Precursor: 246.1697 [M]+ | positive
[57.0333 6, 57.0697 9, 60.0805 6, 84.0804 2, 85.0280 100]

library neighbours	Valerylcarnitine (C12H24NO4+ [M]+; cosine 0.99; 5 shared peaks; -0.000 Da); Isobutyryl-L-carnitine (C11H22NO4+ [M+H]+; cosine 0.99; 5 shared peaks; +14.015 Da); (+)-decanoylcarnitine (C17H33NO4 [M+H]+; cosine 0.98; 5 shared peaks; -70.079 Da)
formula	C12H24NO4+
fragments	85.0280 C4H5O2+; 57.0697 C4H9+; 57.0333 C3H5O+
diagnostic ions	85.0280 = acylcarnitine marker, 60.0805 = protonated trimethylamine, 57.0697 = butyl cation
np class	Fatty acids; Fatty esters
smiles	[N+](C)(C)(C)CC(CC(=O)O)OC(=O)CC(C)C
name	isovaleryl-l-carnitine
reported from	Panax ginseng
instrument	Orbitrap ID-X
collision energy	60% (normalized)
